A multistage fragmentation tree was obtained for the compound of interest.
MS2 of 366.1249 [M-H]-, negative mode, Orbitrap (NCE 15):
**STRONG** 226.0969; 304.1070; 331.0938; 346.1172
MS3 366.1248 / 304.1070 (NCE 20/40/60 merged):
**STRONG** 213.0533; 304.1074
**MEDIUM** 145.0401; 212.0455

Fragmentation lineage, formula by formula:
C20H17FN3O3-, minus C2H3FO gives C18H14N3O2-
1. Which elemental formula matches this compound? C20H18FN3O3
2. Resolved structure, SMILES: Cc1cc(NC(=O)C(Cc2ccccc2)NC(=O)c2ccccc2F)no1
